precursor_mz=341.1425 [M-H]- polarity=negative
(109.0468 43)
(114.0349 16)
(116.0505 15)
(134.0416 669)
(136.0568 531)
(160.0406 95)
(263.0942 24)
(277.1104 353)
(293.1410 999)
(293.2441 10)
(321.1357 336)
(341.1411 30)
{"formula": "C18H19FN4O2", "neutral_losses": "FH (hydrogen fluoride) to 321.1357", "smiles": "N(C(=O)C(=O)N1CCc2cccc(F)c21)c1cnc(C(C)(C)C)nc1", "instrument": "Bruker timsTOF Pro 2", "collision_energy": "stepped 20/40/60 eV", "ccs": "191.2"}
